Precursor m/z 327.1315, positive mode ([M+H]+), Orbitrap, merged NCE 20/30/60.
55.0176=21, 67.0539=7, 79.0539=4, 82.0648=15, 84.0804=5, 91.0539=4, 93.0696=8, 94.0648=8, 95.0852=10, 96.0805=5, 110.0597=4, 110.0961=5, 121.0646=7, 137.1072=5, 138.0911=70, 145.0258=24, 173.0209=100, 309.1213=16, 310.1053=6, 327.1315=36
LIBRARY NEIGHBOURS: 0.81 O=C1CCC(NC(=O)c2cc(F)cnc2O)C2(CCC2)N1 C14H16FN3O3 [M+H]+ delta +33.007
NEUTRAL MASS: 326.1242
FORMULA: C16H17F3N2O2
FRAGMENTS: 309.1213 C16H16F3N2O+, 173.0209 C8H4F3O+, 145.0258 C7H4F3+, 138.0911 C8H12NO+, 55.0176 C3H3O+
SMILES: O=C1CCC(NC(=O)c2cccc(C(F)F)c2F)C2(CCC2)N1
